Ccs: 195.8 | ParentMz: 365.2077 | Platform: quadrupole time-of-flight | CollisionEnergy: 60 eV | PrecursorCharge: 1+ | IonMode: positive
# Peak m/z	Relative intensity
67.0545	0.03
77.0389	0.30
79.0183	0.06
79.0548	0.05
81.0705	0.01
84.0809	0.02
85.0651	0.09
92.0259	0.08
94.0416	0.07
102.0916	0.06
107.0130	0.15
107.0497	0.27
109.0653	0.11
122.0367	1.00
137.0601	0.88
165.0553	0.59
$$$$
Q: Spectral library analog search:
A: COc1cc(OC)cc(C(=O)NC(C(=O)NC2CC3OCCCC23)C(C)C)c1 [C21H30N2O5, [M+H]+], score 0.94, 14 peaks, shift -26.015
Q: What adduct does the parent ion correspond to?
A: [M+H]+
Q: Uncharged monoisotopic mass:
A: 364.1998
Q: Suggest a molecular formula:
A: C19H28N2O5
Q: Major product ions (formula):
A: 165.0553 C9H9O3+, 137.0601 C8H9O2+, 122.0367 C7H6O2+, 109.0653 C7H9O+, 107.0497 C7H7O+, 107.0130 C6H3O2+, 85.0651 C5H9O+, 77.0389 C6H5+
Q: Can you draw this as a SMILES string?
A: COc1cc(OC)cc(C(=O)NC(C(=O)NCC2CCCO2)C(C)C)c1
Q: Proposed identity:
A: 2-[(3,5-dimethoxyphenyl)formamido]-3-methyl-N-[(oxolan-2-yl)methyl]butanamide
